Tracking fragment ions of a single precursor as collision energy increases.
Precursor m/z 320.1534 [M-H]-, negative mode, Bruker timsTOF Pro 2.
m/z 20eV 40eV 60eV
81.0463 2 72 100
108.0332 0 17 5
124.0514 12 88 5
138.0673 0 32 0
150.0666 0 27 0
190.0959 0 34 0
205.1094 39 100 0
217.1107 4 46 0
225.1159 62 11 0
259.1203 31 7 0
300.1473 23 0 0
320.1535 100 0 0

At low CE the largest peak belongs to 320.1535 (C15H19FN5O2-); by high CE, 81.0463 (C4H5N2-) is largest.
FRAGMENTS	300.1473 C15H18N5O2-; 259.1203 C13H15N4O2-; 225.1159 C10H14FN4O-; 205.1094 C10H13N4O-; 150.0666 C7H8N3O-; 138.0673 C6H8N3O-; 124.0514 C5H6N3O-; 81.0463 C4H5N2-
FORMULA	C15H20FN5O2
SMILES	Cc1cc(CN2CC(F)CC2CNC(=O)c2c[nH]c(C)n2)on1
